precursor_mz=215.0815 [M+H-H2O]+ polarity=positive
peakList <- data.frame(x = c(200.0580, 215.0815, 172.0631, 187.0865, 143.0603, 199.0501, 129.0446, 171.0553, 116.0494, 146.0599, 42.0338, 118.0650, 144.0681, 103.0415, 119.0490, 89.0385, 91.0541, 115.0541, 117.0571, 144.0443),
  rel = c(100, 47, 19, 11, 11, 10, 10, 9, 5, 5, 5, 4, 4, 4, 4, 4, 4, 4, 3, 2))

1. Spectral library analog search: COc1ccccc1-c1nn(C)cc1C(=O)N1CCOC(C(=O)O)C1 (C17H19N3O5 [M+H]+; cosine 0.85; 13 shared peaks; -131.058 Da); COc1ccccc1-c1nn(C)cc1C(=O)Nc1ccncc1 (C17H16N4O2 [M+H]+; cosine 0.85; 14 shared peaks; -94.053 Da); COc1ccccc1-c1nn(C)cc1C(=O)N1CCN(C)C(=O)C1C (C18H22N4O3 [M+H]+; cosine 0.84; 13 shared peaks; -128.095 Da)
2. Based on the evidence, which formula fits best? C12H12N2O3
3. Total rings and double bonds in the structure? 8
4. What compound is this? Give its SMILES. C(=O)(O)c1cn(C)nc1-c1ccccc1OC
5. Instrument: Orbitrap ID-X, MSn scans merged into one pseudo-MS2
6. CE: NCE 20/40/45/60 merged
